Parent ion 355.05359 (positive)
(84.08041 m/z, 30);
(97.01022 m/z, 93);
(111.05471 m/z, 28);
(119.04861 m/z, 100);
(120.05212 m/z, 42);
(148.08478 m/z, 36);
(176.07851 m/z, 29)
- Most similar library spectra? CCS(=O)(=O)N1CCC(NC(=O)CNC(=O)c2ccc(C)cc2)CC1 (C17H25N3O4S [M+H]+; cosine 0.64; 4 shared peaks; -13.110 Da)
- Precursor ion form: [M+Na]+
- Monoisotopic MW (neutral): 332.0653
- Elemental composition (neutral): C16H16N2O2S2
- Identify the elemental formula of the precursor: C16H16N2NaO2S2+
- Note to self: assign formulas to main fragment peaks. 97.01022 C5H5S+
- Annotated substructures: amide, pyridine, thiophene
- Candidate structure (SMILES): CCn1ccc2sc(C)c(C(=O)NCc3cccs3)c2c1=O
- Name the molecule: 5-ETHYL-2-METHYL-4-OXO-N-[(THIOPHEN-2-YL)METHYL]-4H,5H-THIENO[3,2-C]PYRIDINE-3-CARBOXAMIDE
- Instrument: Orbitrap ID-X
- Energy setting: NCE 60
